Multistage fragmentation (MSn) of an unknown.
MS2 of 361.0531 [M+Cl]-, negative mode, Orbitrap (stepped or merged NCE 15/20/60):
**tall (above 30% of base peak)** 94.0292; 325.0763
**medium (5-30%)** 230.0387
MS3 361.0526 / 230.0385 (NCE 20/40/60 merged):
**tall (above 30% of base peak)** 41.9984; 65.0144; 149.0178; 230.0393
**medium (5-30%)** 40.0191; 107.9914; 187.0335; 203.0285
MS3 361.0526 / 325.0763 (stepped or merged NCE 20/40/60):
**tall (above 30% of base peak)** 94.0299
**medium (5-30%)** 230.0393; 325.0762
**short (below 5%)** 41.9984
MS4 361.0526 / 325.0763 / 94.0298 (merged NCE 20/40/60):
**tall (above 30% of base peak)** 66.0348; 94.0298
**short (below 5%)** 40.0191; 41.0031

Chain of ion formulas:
C16H14ClN4O2S-, minus ClH gives C16H13N4O2S-, minus C11H9N3OS gives C5H4NO-
Molecular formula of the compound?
C16H14N4O2S
Structure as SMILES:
O(c1cccnc1)C1CN(C(=O)c2cc(-c3cccs3)[nH]n2)C1
